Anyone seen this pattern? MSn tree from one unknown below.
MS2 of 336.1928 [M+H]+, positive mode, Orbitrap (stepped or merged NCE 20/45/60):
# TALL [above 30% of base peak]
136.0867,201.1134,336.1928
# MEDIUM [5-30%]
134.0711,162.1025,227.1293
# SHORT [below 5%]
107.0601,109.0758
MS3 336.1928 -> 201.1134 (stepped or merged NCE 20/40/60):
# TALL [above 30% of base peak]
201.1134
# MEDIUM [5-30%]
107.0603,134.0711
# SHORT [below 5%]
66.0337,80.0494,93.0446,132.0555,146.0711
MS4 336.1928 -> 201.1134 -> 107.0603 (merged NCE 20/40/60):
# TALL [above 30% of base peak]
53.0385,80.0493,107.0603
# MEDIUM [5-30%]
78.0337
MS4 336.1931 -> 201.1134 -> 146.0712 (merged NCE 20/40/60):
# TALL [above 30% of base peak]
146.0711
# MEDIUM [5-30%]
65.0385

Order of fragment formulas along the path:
C18H22N7+ -(C7H9N3)-> C11H13N4+ -(C5H6N2)-> C6H7N2+
C18H22N7+ -(C7H9N3)-> C11H13N4+ -(C3H5N)-> C8H8N3+
1. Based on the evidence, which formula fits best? C18H21N7
2. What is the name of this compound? 2-(4-{2-cyclopropylpyrazolo[1,5-a]pyrazin-4-yl}piperazin-1-yl)-4-methylpyrimidine
3. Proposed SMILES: Cc1ccnc(N2CCN(c3nccn4nc(C5CC5)cc34)CC2)n1
